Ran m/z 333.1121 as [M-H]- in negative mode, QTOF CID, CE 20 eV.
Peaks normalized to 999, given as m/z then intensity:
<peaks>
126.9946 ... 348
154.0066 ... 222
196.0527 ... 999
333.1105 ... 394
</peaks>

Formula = C16H19ClN4O2
Groups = urea, benzene ring, pyrazole, aryl chloride
Smiles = Cn1cc(CNC(=O)NC2CCCOc3cc(Cl)ccc32)cn1
